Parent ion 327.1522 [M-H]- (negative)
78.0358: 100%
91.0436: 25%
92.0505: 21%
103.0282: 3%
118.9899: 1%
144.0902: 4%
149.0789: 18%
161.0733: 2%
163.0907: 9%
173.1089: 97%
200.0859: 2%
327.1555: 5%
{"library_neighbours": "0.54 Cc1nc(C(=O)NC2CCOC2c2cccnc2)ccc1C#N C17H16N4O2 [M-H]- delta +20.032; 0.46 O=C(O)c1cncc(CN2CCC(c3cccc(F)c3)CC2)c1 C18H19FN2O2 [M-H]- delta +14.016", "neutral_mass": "328.1587", "formula": "C19H21FN2O2", "smiles": "CC1(Cc2ccc(F)cc2)CCCN1Cc1cncc(C(=O)O)c1", "instrument": "Bruker timsTOF Pro 2", "collision_energy": "40 eV", "ccs": "184.6"}
